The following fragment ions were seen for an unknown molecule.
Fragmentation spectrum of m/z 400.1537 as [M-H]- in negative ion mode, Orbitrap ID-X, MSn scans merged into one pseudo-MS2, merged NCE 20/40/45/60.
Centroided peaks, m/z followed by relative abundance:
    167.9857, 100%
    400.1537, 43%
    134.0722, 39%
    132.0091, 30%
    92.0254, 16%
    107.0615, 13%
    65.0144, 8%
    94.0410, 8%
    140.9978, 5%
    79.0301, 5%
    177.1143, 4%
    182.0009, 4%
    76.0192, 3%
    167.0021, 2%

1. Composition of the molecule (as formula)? C20H24ClN5O2
2. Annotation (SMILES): C1CC1N(c1ccncn1)C1CCN(C(=O)Nc2cc(Cl)ccc2OC)CC1
